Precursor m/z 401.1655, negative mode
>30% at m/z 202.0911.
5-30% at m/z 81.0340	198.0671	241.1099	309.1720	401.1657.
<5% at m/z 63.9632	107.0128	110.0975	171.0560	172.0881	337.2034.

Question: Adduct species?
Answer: [M-H]-
Question: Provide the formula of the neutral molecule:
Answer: C20H26N4O3S
Question: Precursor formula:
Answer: C20H25N4O3S-
Question: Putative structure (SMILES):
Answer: N(C(=O)N1CCS(=O)(=O)C2(CCCCC2)C1)c1cnn(Cc2ccccc2)c1
Question: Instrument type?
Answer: Bruker timsTOF Pro 2
Question: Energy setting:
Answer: stepped 20/40/60 eV
Question: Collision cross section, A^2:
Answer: 202.3
